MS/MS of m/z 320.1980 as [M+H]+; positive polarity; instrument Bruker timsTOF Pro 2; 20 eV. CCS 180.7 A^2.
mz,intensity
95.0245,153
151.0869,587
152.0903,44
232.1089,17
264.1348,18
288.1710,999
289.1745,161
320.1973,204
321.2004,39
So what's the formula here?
C17H25N3O3
Canonical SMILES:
COC(=O)C1C2CCC(C2)C1NC(=O)c1cnn(C(C)(C)C)c1
